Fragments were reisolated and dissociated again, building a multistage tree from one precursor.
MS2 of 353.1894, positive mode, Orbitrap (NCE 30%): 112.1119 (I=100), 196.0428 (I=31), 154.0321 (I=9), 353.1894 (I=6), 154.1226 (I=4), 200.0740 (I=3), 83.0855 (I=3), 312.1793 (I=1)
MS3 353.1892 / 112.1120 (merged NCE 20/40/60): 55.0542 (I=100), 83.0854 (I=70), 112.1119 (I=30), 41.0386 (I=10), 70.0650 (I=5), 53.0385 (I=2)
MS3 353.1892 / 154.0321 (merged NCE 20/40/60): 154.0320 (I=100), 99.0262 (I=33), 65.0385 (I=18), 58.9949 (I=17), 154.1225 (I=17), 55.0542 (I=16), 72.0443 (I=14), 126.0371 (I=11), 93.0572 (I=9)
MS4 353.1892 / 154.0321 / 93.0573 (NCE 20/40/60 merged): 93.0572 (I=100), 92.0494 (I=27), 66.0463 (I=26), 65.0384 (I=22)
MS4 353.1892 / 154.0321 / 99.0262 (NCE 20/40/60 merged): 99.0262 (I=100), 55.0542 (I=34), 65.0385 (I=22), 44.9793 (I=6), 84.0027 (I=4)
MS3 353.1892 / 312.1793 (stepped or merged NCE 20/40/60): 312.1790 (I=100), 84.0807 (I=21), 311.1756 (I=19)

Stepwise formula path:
C18H29N2O3S+, minus C11H15NO3S gives C7H14N+
C18H29N2O3S+, minus C11H21NO2 gives C7H8NOS+, minus CHOS gives C6H7N+
C18H29N2O3S+, minus C11H21NO2 gives C7H8NOS+, minus C2HNO gives C5H7S+
adduct: [M+H]+
formula: C18H28N2O3S
smiles: C(=O)(CCNC1CCCCC1)Nc1sc(CC)cc1C(=O)OCC
